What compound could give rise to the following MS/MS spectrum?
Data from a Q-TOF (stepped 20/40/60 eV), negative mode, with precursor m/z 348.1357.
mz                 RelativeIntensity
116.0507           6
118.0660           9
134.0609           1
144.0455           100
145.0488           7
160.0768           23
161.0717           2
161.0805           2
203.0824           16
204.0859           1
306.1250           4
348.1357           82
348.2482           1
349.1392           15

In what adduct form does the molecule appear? [M-H]-. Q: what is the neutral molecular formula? C20H19N3O3. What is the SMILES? CC(=O)Nc1cccc(C(C)NC(=O)c2cc3ccccc3c(=O)[nH]2)c1. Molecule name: N-[1-(3-acetamidophenyl)ethyl]-1-oxo-1,2-dihydroisoquinoline-3-carboxamide.
